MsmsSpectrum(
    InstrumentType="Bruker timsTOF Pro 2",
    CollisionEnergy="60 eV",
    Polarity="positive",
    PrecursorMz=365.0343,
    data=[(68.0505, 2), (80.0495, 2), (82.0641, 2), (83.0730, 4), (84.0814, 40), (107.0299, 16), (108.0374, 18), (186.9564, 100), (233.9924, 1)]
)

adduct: [M+H]+
formula: C13H18BrFN2O2S
smiles: CS(=O)(=O)N1CCC(NCc2cc(Br)ccc2F)CC1
